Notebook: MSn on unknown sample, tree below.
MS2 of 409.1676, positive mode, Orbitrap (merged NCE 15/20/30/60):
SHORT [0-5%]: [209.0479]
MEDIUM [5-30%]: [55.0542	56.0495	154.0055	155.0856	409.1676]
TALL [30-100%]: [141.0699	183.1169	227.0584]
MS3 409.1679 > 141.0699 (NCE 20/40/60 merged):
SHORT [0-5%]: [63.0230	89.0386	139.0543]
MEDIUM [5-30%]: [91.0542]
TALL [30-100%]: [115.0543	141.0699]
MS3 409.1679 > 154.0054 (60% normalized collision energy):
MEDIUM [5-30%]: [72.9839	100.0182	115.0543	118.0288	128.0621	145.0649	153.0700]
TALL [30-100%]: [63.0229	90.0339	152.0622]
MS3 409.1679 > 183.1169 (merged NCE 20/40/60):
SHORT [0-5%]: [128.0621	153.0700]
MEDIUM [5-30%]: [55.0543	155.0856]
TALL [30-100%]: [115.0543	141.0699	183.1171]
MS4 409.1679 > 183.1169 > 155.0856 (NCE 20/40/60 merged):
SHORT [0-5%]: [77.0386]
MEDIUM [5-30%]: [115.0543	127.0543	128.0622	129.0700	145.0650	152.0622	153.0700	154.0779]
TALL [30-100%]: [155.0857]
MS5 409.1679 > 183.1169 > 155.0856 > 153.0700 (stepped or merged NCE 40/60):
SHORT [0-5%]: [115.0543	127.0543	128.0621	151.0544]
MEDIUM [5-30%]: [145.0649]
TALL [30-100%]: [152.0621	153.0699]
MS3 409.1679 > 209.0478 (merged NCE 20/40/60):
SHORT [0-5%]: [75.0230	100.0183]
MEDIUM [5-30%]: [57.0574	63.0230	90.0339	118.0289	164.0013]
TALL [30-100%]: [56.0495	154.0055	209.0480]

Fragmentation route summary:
C24H26ClN2O2+ -(C13H17ClN2O2)-> C11H9+
C24H26ClN2O2+ -(C17H21NO)-> C7H5ClNO+
C24H26ClN2O2+ -(C10H11ClN2O2)-> C14H15+ -(C2H4)-> C12H11+ -(H2)-> C12H9+
C24H26ClN2O2+ -(C14H16O)-> C10H10ClN2O+
Q: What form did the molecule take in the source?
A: [M+H]+
Q: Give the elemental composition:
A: C24H25ClN2O2
Q: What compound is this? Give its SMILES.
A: CC(C)(Cc1ccc2ccccc2c1)NCC(O)COc1cccc(Cl)c1C#N
